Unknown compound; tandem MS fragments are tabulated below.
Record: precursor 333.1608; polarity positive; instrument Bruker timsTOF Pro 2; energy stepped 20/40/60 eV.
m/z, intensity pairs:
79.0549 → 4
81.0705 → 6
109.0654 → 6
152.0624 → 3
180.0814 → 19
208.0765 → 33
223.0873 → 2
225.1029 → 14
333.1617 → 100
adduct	[M+H]+
formula	C21H20N2O2
smiles	O=C(NC(c1cccnc1)c1cc2ccccc2o1)C1C2CCCC21
